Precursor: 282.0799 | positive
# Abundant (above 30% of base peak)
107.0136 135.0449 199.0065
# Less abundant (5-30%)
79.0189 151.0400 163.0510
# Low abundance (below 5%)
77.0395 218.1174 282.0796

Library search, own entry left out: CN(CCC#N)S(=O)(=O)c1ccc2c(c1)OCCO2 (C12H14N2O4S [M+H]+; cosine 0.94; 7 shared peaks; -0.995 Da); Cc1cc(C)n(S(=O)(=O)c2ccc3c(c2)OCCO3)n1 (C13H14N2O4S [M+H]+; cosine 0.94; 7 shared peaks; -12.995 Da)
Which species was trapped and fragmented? [M+H-H2O]+
Candidate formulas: C13H17NO5S (+1.5 ppm), C11H14ClF4N3 (+6.5 ppm), C9H8F3N9 (-7.6 ppm), C17H17NS2 (+9.9 ppm); 39 CHNOPSFCl formulas within 10 ppm
Which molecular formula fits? C13H17NO5S
Write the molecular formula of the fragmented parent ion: C13H16NO4S+
Annotated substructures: alcohol; sulfonamide; benzene ring
Best-matching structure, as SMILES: O=S(=O)(NCC1(O)CCC1)c1ccc2c(c1)OCCO2
Instrument: Bruker timsTOF Pro 2
CE: stepped 20/40/60 eV
CCS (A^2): 158.3
